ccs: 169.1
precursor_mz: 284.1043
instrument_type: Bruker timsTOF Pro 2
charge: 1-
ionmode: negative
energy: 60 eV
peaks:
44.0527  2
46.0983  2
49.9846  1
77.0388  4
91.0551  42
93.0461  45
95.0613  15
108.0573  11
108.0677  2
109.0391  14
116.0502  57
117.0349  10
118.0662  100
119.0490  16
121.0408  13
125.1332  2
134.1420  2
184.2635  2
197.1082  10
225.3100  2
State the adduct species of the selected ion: [M-H]-. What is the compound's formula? C15H15N3O3. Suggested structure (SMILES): Cc1nccc(C(=O)NC(Cc2ccccc2)C(=O)O)n1. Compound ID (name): (2R)-2-[(2-methylpyrimidin-4-yl)formamido]-3-phenylpropanoic acid.
